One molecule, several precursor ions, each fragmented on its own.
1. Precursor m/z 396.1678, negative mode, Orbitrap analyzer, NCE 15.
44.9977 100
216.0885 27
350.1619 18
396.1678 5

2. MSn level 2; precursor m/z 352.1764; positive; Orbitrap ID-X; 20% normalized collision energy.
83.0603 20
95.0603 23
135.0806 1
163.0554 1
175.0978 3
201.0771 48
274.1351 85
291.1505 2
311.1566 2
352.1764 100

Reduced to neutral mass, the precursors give 351.1696 from 396.1678 as [M+HCOO]-; 351.1691 from 352.1764 as [M+H]+.
Q: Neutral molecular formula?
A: C19H21N5O2
Q: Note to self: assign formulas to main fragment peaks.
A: from the [M+HCOO]- precursor, 350.1619 C19H20N5O2-; 216.0885 C10H10N5O-
Q: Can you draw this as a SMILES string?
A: O(C)c1cccc(CCNC(=O)NCc2ccc(-n3ccnc3)nc2)c1
